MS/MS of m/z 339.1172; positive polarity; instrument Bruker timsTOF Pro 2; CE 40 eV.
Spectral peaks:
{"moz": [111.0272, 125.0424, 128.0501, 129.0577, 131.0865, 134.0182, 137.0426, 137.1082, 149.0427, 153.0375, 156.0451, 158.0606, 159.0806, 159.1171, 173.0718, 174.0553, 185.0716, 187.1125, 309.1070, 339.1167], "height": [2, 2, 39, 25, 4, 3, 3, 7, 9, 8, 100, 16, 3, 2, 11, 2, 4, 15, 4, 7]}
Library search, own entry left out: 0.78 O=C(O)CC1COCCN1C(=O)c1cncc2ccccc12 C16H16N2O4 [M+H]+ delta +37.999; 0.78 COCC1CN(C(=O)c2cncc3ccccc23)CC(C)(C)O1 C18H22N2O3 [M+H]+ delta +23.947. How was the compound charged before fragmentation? [M+H]+. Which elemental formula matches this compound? C19H18N2O2S. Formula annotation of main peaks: 156.0451 C10H6NO+; 129.0577 C9H7N+; 128.0501 C9H6N+. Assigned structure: c12ccccc1ncc(C(=O)NCC1(C)OCCc3sccc31)c2. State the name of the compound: N-({4-methyl-4H,6H,7H-thieno[3,2-c]pyran-4-yl}methyl)quinoline-3-carboxamide.
